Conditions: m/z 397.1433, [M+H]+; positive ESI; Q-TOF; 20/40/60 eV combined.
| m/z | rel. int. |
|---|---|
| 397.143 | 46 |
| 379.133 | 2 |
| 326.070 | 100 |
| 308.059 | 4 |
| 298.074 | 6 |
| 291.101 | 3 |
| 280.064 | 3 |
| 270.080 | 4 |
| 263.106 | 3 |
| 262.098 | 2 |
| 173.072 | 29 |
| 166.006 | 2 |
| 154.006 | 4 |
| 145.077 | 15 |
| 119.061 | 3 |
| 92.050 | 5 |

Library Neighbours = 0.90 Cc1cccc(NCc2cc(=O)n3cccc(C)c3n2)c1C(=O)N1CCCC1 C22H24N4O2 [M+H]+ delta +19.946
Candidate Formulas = C12H23ClFN8O2P (+1.5 ppm), C10H24Cl2F2N8O2 (-1.8 ppm), C21H21ClN4O2 (+1.8 ppm), C19H17FN6O3 (+3.6 ppm), C16H19ClF2N8 (-7.3 ppm); 160 CHNOPSFCl formulas within 10 ppm
Formula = C21H21ClN4O2
Precursor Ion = C21H22ClN4O2+
Rdbe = 13
Name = 2-({[4-chloro-2-(pyrrolidine-1-carbonyl)phenyl]amino}methyl)-9-methyl-4H-pyrido[1,2-a]pyrimidin-4-one
Smiles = Cc1cccn2c(=O)cc(CNc3ccc(Cl)cc3C(=O)N3CCCC3)nc12
